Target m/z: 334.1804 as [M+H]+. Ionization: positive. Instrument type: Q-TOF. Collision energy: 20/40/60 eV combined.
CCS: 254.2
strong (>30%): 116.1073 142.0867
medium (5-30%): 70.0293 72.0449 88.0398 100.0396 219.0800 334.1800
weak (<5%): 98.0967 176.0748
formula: C14H27N3O4S
rdbe: 3
smiles: CCC1COCCN1C(=O)NCC1CCN(S(C)(=O)=O)CC1
